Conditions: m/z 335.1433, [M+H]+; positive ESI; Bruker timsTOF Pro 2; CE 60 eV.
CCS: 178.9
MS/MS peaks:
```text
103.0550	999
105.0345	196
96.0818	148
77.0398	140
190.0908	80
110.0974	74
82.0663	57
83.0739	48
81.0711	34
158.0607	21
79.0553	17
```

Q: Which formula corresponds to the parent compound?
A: C17H22N2O3S
Q: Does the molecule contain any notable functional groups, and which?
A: tertiary amine, benzene ring, piperidine
Q: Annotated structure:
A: CS(=O)(=O)CC1CCCCN1Cc1ncc(-c2ccccc2)o1
